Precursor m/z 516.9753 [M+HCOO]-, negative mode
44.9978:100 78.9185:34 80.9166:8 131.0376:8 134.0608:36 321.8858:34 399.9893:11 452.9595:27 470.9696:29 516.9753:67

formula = C21H18Br2N2O
fragments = 470.9696 C21H17Br2N2O-, 452.9595 C21H15Br2N2-, 321.8858 C12H6Br2N-, 134.0608 C8H8NO-, 78.9185 Br-
diagnostic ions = 78.9185 = bromide
class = Benzenoids > Benzene and substituted derivatives > Biphenyls and derivatives
name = P7C3
smiles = OC(CNc1ccccc1)Cn1c2ccc(Br)cc2c2cc(Br)ccc21
instrument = Orbitrap ID-X
collision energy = merged NCE 15/20/60
